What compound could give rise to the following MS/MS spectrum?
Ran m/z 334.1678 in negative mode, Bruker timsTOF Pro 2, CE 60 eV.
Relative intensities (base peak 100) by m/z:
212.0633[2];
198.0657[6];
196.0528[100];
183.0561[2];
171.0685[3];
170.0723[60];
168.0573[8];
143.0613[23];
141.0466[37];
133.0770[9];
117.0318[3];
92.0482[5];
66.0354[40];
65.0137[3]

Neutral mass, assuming [M-H]-: 334.1678 + 1.0073 = 335.1751 Da.
Candidates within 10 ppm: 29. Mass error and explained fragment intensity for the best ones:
C19H21N5O +1.4 ppm, 97%
C16H22FN5O2 -2.0 ppm, 97%
C17H26N3O2P -3.5 ppm, 97%
C18H26ClN3O -4.1 ppm, 91%
C16H25N5OS -8.7 ppm, 64%
Equal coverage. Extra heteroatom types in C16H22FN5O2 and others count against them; C19H21N5O stands (+1.4 ppm, RDBE 12).
Here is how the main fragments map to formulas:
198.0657 C11H8N3O-, loss of C8H12N2
196.0528 C11H6N3O-, loss of C8H14N2
170.0723 C10H8N3-, loss of C9H12N2O
168.0573 C10H6N3-, loss of C9H14N2O
133.0770 C8H9N2-, loss of C11H11N3O
66.0354 C4H4N-, loss of C15H16N4O
Pieces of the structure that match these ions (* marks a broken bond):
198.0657 *C(=O)Nc1cnc(-c2ccccc2)nc1
196.0528 *C(=O)Nc1cnc(-c2ccccc2)nc1
170.0723 *Nc1cnc(-c2ccccc2)nc1
168.0573 *Nc1cnc(-c2ccccc2)nc1
Conclusion: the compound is c1(-c2ncc(NC(=O)N3CCC(N4CC=CC4)C3)cn2)ccccc1, formula C19H21N5O.
